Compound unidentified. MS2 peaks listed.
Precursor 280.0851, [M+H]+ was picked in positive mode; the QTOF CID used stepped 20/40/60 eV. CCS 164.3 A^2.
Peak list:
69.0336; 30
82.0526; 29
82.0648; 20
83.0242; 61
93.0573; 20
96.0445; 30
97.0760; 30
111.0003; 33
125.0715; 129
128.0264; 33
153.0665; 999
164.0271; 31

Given [M+H]+, one obtains M = 280.0851 - 1.0073 = 279.0778 Da.
Taking C13H14ClN3O2 from the 31 candidates at 10 ppm (+1.3 ppm error, RDBE 8).
Peak-by-peak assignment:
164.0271 C9H7ClN+, loss of C4H8N2O2
153.0665 C7H9N2O2+, loss of C6H6ClN
128.0264 C6H7ClN+, loss of C7H8N2O2
125.0715 C6H9N2O+, loss of C7H6ClNO
111.0003 C6H4Cl+, loss of C7H11N3O2
83.0242 C3H3N2O+, loss of C10H12ClNO
69.0336 C4H5O+, loss of C9H10ClN3O
Bond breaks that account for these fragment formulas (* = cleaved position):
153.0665 *C(=O)CCCc1nc(C)no1
128.0264 *Nc1cccc(Cl)c1
125.0715 *CCCc1nc(C)no1
111.0003 *c1cccc(Cl)c1
The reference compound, Cc1noc(CCCC(=O)Nc2cccc(Cl)c2)n1, has the formula C13H14ClN3O2.
